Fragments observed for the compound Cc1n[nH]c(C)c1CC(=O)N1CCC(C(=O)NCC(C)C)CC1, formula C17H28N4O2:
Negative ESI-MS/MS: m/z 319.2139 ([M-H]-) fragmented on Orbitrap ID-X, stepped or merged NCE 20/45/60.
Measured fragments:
41.9981   16; 107.0609   5; 115.0759   26; 125.0713   6; 135.0564   19; 152.0827   8; 159.0663   50; 176.0822   8; 181.1339   6; 183.1497   42; 220.1445   3; 319.2141   100
